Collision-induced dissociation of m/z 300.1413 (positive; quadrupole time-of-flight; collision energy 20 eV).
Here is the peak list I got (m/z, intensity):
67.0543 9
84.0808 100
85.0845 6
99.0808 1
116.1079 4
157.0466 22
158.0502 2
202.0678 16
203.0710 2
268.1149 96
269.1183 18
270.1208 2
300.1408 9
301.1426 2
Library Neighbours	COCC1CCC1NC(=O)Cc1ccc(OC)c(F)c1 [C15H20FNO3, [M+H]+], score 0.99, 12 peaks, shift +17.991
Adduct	[M+H]+
Formula	C15H19F2NO3
Precursor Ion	C15H20F2NO3+
Smiles	COCC1CCC1NC(=O)Cc1ccc(OC(F)F)cc1
